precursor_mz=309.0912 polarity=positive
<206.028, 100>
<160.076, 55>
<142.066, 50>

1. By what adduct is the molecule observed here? [M+H]+
2. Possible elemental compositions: C14H14ClFN4O (-0.3 ppm), C14H13F5O2 (+1.1 ppm), C17H15F3S (-2.4 ppm), C8H15F3N2O7 (+2.6 ppm), C14H16N2O4S (+2.7 ppm); 33 CHNOPSFCl formulas within 5 ppm
3. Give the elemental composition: C14H16N2O4S
4. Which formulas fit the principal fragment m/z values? 206.028 C10H8NO2S+; 142.066 C10H8N+
5. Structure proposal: CC(C(=O)O)N(C)S(=O)(=O)Cc1cccc2cccnc12
6. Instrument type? Orbitrap ID-X
7. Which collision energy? NCE 20%
